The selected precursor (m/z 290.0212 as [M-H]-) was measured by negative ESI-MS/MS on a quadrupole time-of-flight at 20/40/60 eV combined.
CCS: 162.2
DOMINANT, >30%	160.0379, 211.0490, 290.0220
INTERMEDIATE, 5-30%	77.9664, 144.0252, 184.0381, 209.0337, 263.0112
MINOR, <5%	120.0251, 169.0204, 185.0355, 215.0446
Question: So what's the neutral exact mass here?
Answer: 291.0289
Question: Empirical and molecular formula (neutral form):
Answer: C10H8F3N3O2S
Question: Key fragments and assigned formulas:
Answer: 211.0490 C10H6F3N2-; 209.0337 C10H4F3N2-; 77.9664 NO2S-
Question: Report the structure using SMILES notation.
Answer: NS(=O)(=O)c1cnn(-c2cccc(C(F)(F)F)c2)c1
Question: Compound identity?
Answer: 1-[3-(trifluoromethyl)phenyl]-1H-pyrazole-4-sulfonamide
